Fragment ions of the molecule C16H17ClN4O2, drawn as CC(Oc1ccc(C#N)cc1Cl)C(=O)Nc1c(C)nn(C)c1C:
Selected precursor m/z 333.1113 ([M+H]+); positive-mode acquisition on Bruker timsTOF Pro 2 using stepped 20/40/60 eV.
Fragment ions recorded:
(82.066, 0.02)
(83.061, 0.04)
(84.069, 0.15)
(107.061, 0.06) <C6H7N2+>
(109.077, 0.05) <C6H9N2+>
(110.072, 0.04) <C5H8N3+>
(124.087, 0.33) <C6H10N3+>
(125.095, 0.35)
(135.092, 0.04)
(137.108, 0.02)
(138.115, 0.02)
(152.082, 0.39) <C7H10N3O+>
(152.119, 0.15) <C8H14N3+>
(153.103, 0.04)
(166.098, 0.14) <C8H12N3O+>
(180.114, 0.10) <C9H14N3O+>
(181.121, 0.60)
(333.112, 1.00) <C16H18ClN4O2+>
